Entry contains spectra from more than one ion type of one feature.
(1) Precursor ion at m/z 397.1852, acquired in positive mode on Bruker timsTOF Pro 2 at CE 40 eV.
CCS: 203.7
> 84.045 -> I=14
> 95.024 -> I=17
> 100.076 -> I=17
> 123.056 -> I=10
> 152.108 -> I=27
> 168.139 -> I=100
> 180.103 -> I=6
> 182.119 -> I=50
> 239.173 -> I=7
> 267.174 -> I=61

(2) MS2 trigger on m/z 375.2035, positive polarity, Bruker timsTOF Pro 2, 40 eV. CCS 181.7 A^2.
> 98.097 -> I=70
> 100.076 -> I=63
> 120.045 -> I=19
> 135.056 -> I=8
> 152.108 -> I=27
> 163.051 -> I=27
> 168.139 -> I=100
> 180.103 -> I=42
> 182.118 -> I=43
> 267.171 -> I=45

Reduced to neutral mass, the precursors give 374.1960 from 397.1852 as [M+Na]+, 374.1962 from 375.2035 as [M+H]+.
formula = C19H26N4O4
fragments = from the [M+H]+ precursor, 182.118 C10H16NO2+, 180.103 C10H14NO2+, 168.139 C10H18NO+, 100.076 C5H10NO+, 98.097 C6H12N+
smiles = c1(-c2ccco2)noc(CCC(=O)N2CCC(CN3CCOCC3)CC2)n1
